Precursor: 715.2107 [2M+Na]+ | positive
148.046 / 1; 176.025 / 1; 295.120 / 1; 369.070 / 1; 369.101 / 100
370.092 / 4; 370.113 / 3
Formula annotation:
C16H18N4O3S
SMILES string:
Cc1cc(N)nc(SCC(=O)Nc2ccc3c(c2)OCCCO3)n1
Which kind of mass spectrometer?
Bruker timsTOF Pro 2
Collision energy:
40 eV
Collision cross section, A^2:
254.9
